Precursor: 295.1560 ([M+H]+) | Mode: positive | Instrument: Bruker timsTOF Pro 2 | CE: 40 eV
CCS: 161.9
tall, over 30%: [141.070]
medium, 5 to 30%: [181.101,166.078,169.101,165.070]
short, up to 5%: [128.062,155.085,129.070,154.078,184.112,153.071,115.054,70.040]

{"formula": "C17H18N4O", "precursor_ion": "C17H19N4O+", "smiles": "CC(Cc1ccc2ccccc2c1)NC(=O)Cn1cncn1"}
